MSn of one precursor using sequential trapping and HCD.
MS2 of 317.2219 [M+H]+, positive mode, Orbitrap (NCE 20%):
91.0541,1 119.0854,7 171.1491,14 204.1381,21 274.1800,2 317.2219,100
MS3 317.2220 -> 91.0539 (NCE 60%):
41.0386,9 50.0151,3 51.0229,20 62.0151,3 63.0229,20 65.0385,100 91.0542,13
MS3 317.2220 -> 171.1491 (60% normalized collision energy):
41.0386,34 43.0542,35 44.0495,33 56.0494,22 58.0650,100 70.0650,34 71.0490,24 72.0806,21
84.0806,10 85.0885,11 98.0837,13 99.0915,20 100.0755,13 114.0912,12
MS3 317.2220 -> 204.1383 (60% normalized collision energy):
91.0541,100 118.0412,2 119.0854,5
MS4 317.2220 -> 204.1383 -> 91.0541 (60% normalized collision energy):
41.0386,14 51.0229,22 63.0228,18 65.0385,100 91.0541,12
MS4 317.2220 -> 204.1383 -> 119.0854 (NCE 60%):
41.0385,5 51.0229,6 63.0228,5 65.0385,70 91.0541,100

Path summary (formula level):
C19H29N2O2+ -(C12H22N2O2)-> C7H7+
C19H29N2O2+ -(C10H10O)-> C9H19N2O+
C19H29N2O2+ -(C6H11NO)-> C13H18NO+ -(C6H11NO)-> C7H7+
C19H29N2O2+ -(C6H11NO)-> C13H18NO+ -(C4H7NO)-> C9H11+
FORMULA: C19H28N2O2
SMILES: CCC(C(=O)N1CCCN(C2CCOC2)CC1)c1ccccc1
